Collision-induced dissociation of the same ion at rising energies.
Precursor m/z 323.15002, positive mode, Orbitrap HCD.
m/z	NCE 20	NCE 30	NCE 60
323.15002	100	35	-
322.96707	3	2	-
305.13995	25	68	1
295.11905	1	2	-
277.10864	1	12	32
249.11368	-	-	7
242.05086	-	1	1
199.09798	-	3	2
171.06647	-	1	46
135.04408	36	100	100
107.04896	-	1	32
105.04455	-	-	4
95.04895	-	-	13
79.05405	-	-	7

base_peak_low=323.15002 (C18H19N4O2+); base_peak_high=135.04408 (C8H7O2+)
Q: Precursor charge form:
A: [M+H]+
Q: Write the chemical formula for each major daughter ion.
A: 305.13995 C18H17N4O+; 277.10864 C16H13N4O+; 171.06647 C9H7N4+; 135.04408 C8H7O2+; 107.04896 C7H7O+; 95.04895 C6H7O+
Q: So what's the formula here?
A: C18H18N4O2
Q: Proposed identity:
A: N-{2-CYCLOBUTYL-[1,2,4]TRIAZOLO[1,5-A]PYRIDIN-8-YL}-2-METHOXYBENZAMIDE
Q: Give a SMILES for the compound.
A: c1ccc(OC)c(C(=O)Nc2cccn3nc(C4CCC4)nc23)c1
